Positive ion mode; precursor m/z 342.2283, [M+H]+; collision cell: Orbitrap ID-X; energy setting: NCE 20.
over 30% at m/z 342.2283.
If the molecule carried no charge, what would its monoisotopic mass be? 341.2216. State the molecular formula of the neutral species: C19H27N5O.
